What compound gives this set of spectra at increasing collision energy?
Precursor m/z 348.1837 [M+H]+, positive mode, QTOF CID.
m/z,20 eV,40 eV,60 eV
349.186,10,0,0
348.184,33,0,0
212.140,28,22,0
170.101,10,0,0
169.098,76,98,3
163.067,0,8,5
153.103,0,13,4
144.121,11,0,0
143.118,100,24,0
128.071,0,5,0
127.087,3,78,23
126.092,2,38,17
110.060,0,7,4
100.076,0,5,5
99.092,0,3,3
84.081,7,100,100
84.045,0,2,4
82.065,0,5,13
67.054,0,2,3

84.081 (C5H10N+) becomes the base peak at high energy, while 143.118 (C7H15N2O+) holds that role at low energy.
Fragments: 212.140 C10H18N3O2+, 169.098 C8H13N2O2+, 143.118 C7H15N2O+, 127.087 C6H11N2O+, 126.092 C7H12NO+, 84.081 C5H10N+, 82.065 C5H8N+
Formula: C17H22FN5O2
Smiles: CC(=O)NC1CCCN(C(=O)NCCNc2cccc(F)c2C#N)C1
Name: N-{2-[(2-cyano-3-fluorophenyl)amino]ethyl}-3-acetamidopiperidine-1-carboxamide
